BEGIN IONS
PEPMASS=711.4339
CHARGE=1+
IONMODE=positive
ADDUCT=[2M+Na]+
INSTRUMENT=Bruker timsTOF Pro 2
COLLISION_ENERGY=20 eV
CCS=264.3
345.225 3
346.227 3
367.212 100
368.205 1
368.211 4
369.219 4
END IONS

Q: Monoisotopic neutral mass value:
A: 344.2212
Q: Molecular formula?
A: C19H28N4O2
Q: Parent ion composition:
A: C38H56N8NaO4+
